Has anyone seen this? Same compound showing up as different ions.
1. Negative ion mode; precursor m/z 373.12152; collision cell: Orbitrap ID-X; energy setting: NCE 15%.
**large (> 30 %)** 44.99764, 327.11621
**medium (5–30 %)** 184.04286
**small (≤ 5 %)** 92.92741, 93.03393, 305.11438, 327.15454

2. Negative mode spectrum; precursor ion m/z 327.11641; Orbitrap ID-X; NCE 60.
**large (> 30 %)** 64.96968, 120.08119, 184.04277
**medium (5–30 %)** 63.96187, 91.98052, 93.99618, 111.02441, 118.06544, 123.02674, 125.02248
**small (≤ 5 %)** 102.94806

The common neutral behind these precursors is 328.1233 from 373.12152 as [M+HCOO]-, 328.1237 from 327.11641 as [M-H]-.
formula: C18H20N2O2S
fragments: from the [M+HCOO]- precursor, 327.11621 C18H19N2O2S-, 184.04286 C8H10NO2S-
smiles: Cc1ccc(S(=O)(=O)N(C)CCc2c[nH]c3ccccc23)cc1
